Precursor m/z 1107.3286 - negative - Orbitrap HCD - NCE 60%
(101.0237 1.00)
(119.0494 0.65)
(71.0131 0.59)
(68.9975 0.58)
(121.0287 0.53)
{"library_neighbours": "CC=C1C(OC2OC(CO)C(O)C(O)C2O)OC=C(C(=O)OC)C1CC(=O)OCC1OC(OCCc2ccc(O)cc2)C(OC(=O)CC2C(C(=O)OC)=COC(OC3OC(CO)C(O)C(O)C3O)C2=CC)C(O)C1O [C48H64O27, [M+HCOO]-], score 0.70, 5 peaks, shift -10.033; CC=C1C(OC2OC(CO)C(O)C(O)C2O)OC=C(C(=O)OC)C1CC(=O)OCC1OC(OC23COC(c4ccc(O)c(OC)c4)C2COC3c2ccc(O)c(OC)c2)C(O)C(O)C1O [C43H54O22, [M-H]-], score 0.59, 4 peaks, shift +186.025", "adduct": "[M+Cl]-", "formula": "C48H64O27", "rdbe": "17", "class": "Saccharolipids", "groups": "ester; alcohol; methoxy; glycoside; benzene ring", "smiles": "CC=C1C(OC2OC(CO)C(O)C(O)C2O)OC=C(C(=O)OC)C1CC(=O)OCC1OC(OCCc2ccc(OC(=O)CC3C(C(=O)OC)=COC(OC4OC(CO)C(O)C(O)C4O)C3=CC)cc2)C(O)C(O)C1O", "name": "GI-3", "main_family": "Oleaceae"}
